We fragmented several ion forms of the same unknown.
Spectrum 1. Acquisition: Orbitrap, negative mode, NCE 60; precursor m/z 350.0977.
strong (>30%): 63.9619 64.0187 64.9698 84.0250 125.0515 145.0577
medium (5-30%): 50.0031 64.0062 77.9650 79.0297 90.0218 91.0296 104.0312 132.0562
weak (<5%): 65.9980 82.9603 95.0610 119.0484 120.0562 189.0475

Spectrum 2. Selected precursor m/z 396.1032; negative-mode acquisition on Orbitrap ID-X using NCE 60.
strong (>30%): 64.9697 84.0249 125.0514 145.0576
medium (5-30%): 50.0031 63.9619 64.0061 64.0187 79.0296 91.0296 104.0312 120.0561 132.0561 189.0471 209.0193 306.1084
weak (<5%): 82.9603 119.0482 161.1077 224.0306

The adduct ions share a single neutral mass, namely 351.1050 from 350.0977 as [M-H]-; 351.1050 from 396.1032 as [M+HCOO]-.
Q: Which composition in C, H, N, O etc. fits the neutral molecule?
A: C13H19F2N3O4S
Q: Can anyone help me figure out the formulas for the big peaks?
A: from the [M+HCOO]- precursor, 145.0576 C6H7F2N2-, 125.0514 C6H6FN2-, 91.0296 C5H3N2-, 64.9697 HO2S-, 63.9619 O2S-
Q: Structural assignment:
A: Cc1nn(C)c(S(=O)(=O)N2CCCC(CC(=O)O)C2)c1C(F)F
Q: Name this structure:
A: 2-(1-{[4-(difluoromethyl)-1,3-dimethyl-1H-pyrazol-5-yl]sulfonyl}piperidin-3-yl)acetic acid
